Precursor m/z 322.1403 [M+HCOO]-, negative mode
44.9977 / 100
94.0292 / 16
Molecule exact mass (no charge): 277.1426
Which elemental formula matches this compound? C14H19N3O3
SMILES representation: CNC(=O)C1CCCCN1C(=O)COc1cccnc1
Instrument: Orbitrap ID-X
Energy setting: 60% (normalized)
